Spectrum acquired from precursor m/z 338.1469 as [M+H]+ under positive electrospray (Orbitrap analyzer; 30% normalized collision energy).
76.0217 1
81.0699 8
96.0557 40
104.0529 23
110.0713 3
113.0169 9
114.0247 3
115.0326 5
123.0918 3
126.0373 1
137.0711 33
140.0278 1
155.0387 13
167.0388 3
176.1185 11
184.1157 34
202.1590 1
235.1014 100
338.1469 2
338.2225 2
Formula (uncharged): C15H23N5S2. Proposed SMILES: Cc1cn2nc(NCC3(N4CCSCC4)CCCC3)sc2n1.
